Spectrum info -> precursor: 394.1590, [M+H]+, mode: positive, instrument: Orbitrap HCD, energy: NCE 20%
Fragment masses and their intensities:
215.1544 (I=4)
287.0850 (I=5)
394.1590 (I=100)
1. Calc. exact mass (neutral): 393.1511
2. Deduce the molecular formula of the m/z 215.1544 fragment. C14H19N2+
3. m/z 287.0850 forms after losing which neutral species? C7H9N
4. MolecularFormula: C22H23N3O2S
5. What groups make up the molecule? carboxylic acid, aniline nitrogen, benzene ring
6. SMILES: Cc1cccc(NC2=NC(=S)N(c3cccc(C(=O)O)c3)C23CCCCC3)c1
